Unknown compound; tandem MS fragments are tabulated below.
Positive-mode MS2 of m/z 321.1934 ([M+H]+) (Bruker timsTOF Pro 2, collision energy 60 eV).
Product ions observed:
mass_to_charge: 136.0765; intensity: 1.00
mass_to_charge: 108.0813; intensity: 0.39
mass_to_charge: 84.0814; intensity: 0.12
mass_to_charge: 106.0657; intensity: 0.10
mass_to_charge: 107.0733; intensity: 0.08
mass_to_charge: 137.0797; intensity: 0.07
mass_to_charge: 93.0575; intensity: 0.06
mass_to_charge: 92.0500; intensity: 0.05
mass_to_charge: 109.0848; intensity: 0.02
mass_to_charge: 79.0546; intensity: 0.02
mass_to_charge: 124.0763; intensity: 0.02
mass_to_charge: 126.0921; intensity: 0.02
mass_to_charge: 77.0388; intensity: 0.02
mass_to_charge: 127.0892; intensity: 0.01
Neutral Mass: 320.1848
Precursor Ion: C16H25N4O3+
Fragments: 136.0765 C8H10NO+; 108.0813 C7H10N+; 84.0814 C5H10N+
Diagnostic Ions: 84.0814 = tetrahydropyridinium (piperidine type)
Formula: C16H24N4O3
Rdbe: 7
Groups: amide; urea; pyridine; piperidine
Smiles: CC(=O)NC1CCCN(C(=O)NCc2ccc(C)n(C)c2=O)C1
Name: N-[(1,6-dimethyl-2-oxo-1,2-dihydropyridin-3-yl)methyl]-3-acetamidopiperidine-1-carboxamide
